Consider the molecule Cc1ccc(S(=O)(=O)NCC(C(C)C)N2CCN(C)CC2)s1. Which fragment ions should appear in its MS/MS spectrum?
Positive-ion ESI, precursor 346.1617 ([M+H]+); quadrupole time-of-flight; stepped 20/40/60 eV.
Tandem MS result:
m/z	abundance
85.0107	7
97.0111	10
101.1077	24
113.0060	22
160.9730	62
189.9995	7
231.0591	7
346.1625	100
